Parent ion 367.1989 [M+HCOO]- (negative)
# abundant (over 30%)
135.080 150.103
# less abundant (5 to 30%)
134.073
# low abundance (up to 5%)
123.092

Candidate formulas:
C16H26N4O3 (+0.6 ppm), C16H34O2S2 (+2.1 ppm), C13H27FN4O4 (-2.9 ppm); 18 CHNOPSFCl formulas within 10 ppm
What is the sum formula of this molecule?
C16H26N4O3
Annotated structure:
CC(C)(C)c1ncc(NC(=O)NCC2(CCO)CCOC2)cn1
Name:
1-(2-tert-butylpyrimidin-5-yl)-3-{[3-(2-hydroxyethyl)oxolan-3-yl]methyl}urea
MS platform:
Bruker timsTOF Pro 2
Collision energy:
60 eV
CCS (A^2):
275.7
